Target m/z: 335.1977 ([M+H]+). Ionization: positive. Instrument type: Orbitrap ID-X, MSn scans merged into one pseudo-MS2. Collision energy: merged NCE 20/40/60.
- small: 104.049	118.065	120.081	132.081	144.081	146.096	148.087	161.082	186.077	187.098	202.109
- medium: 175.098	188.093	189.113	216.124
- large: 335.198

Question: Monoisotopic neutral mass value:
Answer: 334.1906
Question: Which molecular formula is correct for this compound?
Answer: C19H22N6
Question: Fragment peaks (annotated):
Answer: 216.124 C11H14N5+, 188.093 C9H10N5+, 175.098 C9H11N4+
Question: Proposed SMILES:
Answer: c1ccc(N2CCN(c3c4c(nc5ncnn35)CCCC4)CC2)cc1
